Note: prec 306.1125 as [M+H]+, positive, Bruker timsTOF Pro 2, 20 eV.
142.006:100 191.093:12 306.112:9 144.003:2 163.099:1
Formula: C14H16ClN5O
Fragments: 191.093 C9H11N4O+; 142.006 C6H5ClNO+
Rdbe: 9
Groups: amide, piperazine, pyrimidine, aryl chloride
Smiles: Cn1cc(Cl)cc1C(=O)N1CCN(c2ncccn2)CC1
